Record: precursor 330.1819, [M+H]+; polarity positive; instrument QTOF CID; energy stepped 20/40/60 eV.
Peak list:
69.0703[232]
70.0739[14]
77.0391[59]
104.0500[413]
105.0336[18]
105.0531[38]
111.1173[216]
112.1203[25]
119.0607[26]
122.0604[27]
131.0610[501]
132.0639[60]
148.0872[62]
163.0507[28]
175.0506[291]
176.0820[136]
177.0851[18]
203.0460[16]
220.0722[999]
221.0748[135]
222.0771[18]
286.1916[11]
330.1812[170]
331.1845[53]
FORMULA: C18H23N3O3
SMILES: CC1CCCC(NC(=O)COc2nnc(-c3ccccc3)o2)C1C
NAME: N-(2,3-dimethylcyclohexyl)-2-[(5-phenyl-1,3,4-oxadiazol-2-yl)oxy]acetamide
